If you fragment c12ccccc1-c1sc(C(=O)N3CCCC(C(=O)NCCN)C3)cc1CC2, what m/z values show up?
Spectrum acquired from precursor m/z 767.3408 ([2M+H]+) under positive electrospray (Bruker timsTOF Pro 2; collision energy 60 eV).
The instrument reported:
154.135 154 C8H16N3+
198.124 111 C9H16N3O2+
213.038 999 C13H9OS+
273.107 99 C15H17N2OS+
324.105 127 C19H18NO2S+
366.165 628 C21H24N3OS+
CCS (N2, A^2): 264.7
